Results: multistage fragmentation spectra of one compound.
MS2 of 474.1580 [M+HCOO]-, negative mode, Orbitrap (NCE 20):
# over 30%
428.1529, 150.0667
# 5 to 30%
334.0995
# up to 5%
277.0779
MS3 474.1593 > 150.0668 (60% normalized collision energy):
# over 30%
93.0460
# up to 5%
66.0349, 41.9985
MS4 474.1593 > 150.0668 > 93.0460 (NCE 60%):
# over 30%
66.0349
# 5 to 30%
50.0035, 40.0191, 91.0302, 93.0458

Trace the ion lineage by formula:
C25H21FN5O4- -(C18H13FN2O3)-> C7H8N3O- -(C2H3NO)-> C5H5N2-
Formula: C24H20FN5O2
Smiles: n1cccc(NC(=O)CNC(=O)Cc2cn(-c3ccccc3)nc2-c2ccc(F)cc2)c1
